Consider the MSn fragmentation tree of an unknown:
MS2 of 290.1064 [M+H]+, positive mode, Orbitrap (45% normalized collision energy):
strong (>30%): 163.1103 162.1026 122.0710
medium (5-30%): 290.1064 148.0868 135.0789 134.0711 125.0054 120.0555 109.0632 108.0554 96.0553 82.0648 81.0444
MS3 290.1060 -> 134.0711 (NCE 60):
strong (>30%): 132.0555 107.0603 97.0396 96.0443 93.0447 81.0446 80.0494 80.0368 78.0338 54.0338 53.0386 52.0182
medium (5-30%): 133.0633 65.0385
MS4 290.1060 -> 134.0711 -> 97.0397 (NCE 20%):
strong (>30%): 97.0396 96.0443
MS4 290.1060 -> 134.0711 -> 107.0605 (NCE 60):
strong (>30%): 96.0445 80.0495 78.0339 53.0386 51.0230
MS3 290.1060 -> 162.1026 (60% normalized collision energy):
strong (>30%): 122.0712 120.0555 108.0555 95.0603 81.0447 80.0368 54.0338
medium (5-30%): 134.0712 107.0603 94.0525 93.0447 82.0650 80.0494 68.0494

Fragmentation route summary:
C15H17ClN3O+ -(C8H9ClO)-> C7H8N3+ -(CHN)-> C6H7N2+
C15H17ClN3O+ -(C6H5ClO)-> C9H12N3+
1. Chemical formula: C15H16ClN3O
2. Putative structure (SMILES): Clc1ccccc1OC1CCN(c2cnccn2)CC1
3. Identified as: 2-[4-(2-chlorophenoxy)-1-piperidinyl]pyrazine
